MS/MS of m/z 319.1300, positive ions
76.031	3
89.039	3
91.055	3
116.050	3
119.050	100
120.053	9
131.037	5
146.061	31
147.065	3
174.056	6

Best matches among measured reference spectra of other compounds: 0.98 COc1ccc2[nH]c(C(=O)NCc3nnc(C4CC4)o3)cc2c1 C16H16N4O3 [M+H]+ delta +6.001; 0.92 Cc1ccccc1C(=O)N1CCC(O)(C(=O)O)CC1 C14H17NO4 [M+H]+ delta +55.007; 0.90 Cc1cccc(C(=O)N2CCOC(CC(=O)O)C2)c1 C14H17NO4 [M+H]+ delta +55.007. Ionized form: [M+H]+. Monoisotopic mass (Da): 318.1216. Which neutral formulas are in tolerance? C17H14N6O (-0.6 ppm), C11H21F3N2O3S (+0.7 ppm), C22H16F2 (+2.3 ppm), C16H18N2O5 (+3.6 ppm); 56 CHNOPSFCl formulas within 10 ppm. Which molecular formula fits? C16H18N2O5. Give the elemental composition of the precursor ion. C16H19N2O5+. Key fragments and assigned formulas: 174.056 C10H8NO2+, 146.061 C9H8NO+, 131.037 C8H5NO+. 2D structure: COc1ccc2[nH]c(C(=O)N3CCC(OC)(C(=O)O)C3)cc2c1. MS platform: Bruker timsTOF Pro 2. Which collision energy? 60 eV. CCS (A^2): 176.0.
